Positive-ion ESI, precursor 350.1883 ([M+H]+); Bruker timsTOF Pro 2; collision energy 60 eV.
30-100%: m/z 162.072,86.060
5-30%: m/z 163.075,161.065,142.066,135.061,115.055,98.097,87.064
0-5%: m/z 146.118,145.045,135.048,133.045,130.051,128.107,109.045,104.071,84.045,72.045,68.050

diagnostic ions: 109.045 = fluorobenzyl
formula: C18H24FN3O3
rdbe: 8
smiles: CC(O)CC1COCCN1C(=O)NCCc1c[nH]c2cc(F)ccc12
